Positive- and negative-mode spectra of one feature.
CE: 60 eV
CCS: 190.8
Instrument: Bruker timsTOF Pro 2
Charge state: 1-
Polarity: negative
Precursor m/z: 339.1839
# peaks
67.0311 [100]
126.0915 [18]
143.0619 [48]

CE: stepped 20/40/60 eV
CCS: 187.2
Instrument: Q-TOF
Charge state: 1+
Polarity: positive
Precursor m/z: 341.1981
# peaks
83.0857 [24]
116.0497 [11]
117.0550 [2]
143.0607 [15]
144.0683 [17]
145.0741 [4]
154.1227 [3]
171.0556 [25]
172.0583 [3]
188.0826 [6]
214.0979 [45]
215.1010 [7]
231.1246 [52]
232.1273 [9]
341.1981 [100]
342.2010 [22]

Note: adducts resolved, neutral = 340.1912 from 339.1839 as [M-H]-, 340.1908 from 341.1981 as [M+H]+.
Q: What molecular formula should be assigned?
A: C19H24N4O2
Q: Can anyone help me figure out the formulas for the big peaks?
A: from the [M+H]+ precursor, 231.1246 C12H15N4O+, 214.0979 C12H12N3O+, 171.0556 C10H7N2O+, 144.0683 C9H8N2+, 83.0857 C6H11+
Q: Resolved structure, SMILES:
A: O=C(NCCNC(=O)C1CCCCC1)c1cccc(-n2ccnc2)c1
